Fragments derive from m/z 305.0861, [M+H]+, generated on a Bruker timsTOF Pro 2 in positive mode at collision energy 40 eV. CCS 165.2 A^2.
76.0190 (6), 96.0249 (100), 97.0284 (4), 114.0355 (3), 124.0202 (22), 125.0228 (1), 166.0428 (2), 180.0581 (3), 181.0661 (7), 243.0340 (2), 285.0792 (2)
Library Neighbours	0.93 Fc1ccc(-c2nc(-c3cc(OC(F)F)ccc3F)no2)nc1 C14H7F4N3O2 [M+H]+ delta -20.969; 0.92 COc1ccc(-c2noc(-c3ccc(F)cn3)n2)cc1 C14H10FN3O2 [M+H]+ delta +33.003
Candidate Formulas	C16H14ClFN2O (+3.1 ppm), C13H18ClFN2OS (-7.9 ppm), C11H23Cl2O3P (+8.7 ppm), C10H17N4O3PS (+9.6 ppm), C13H14F2O6 (+9.8 ppm); 58 CHNOPSFCl formulas within 10 ppm
Formula	C16H14ClFN2O
Fragments	124.0202 C6H3FNO+, 96.0249 C5H3FN+
Smiles	O=C(c1ncccc1F)N1CCCCc2cc(Cl)ccc21
Name	7-chloro-1-(3-fluoropyridine-2-carbonyl)-2,3,4,5-tetrahydro-1H-1-benzazepine
